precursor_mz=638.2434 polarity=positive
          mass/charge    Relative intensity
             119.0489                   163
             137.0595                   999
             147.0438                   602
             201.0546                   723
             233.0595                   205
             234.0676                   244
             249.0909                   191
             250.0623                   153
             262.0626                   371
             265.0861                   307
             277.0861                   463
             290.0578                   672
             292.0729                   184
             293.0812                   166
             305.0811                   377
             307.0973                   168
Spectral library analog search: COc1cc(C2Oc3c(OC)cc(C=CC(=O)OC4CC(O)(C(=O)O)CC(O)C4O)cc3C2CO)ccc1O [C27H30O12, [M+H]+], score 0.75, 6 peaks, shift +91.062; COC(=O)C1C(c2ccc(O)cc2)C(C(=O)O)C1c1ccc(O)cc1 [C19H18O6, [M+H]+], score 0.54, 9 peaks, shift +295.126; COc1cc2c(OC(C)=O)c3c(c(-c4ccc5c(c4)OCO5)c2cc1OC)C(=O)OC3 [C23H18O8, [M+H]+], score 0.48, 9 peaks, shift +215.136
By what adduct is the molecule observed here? [M+NH4]+
Possible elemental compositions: C32H34Cl2F4N4 (-0.1 ppm), C30H36O14 (-1.5 ppm), C27H45Cl2F2O5PS (+4.1 ppm); 450 CHNOPSFCl formulas within 5 ppm
Give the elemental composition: C30H36O14
Which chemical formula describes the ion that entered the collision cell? C30H40NO14+
What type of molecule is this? Phenylpropanoids and polyketides / 2-arylbenzofuran flavonoids
Propose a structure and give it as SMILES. O=C(C=Cc1cc(OC)c2c(c1)C(CO)C(c1ccc(O)c(OC)c1)O2)OCC1OC(OC(C)(C)C(=O)O)C(O)C(O)C1O
Instrument: Orbitrap ID-X
Collision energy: NCE 60%
